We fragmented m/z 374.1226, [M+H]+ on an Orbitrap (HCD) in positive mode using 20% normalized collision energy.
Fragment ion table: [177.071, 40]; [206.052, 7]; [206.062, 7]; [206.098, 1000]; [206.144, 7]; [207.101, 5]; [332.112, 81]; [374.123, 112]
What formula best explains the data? C20H20FNO3S. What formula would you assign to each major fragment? 332.112 C18H19FNO2S+, 206.098 C12H13FNO+, 177.071 C11H10FO+. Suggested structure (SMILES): CC(=O)Oc1cc2c(s1)CCN(C(C(=O)C1CC1)c1ccccc1F)C2. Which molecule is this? Prasugrel.
